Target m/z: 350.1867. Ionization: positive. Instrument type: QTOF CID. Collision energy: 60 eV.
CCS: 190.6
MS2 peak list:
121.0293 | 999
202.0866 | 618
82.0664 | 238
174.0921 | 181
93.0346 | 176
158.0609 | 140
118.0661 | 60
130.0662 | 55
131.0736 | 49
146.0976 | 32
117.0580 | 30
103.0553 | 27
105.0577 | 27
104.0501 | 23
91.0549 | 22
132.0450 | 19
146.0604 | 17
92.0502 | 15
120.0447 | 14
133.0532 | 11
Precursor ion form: [M+H]+
Which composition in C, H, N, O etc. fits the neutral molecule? C21H23N3O2
Deduced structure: O=C1CCCCN1c1ccc(C(=O)N(Cc2ccccn2)C2CC2)cc1
